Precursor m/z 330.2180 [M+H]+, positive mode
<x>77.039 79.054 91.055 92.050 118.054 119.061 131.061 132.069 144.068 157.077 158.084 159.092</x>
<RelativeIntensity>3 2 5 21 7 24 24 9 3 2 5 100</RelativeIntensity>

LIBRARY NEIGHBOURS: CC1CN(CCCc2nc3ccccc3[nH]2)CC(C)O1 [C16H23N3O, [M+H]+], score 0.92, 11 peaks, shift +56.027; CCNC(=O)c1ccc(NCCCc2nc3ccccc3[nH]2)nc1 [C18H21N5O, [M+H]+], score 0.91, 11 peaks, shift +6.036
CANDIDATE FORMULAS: C19H27N3O2 (+1.2 ppm), C9H25F2N9O2 (+2.4 ppm), C16H31ClF3N (+3.1 ppm); 20 CHNOPSFCl formulas within 10 ppm
FORMULA: C19H27N3O2
FRAGMENTS: 159.092 C10H11N2+; 132.069 C8H8N2+; 131.061 C8H7N2+; 119.061 C7H7N2+; 92.050 C6H6N+
DIAGNOSTIC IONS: 77.039 = phenyl
SMILES: C1CC(CCCC(=O)NC(CC)c2nc3ccccc3[nH]2)CCO1
INSTRUMENT: Bruker timsTOF Pro 2
COLLISION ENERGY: 60 eV
CCS: 182.9
